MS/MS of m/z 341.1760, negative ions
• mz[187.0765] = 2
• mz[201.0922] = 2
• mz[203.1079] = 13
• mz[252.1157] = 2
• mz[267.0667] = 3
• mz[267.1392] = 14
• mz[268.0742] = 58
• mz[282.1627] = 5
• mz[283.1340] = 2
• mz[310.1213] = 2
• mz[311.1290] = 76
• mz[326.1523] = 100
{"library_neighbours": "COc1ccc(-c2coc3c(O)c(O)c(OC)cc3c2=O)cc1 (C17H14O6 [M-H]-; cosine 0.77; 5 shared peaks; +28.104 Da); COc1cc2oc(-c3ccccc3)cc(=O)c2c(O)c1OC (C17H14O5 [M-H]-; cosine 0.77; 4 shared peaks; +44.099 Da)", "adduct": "[M-H]-", "neutral_mass": "342.1831", "candidate_formulas": "C21H26O4 (+0.5 ppm), C14H26N6O2S (-1.5 ppm), C15H32Cl2N2O2 (-2.4 ppm), C22H22N4 (-3.4 ppm), C22H27FS (+4.5 ppm); 21 CHNOPSFCl formulas within 5 ppm", "formula": "C21H26O4", "precursor_ion": "C21H25O4-", "class": "Lipids and lipid-like molecules / Steroids and steroid derivatives", "smiles": "COc1c(C(C)C)cc(O)c2c1CCC1C3=C(CCC21C)C(=O)OC3", "name": "Neotriptophenolide", "main_genus": "Tripterygium", "instrument": "Orbitrap ID-X", "collision_energy": "NCE 60%"}
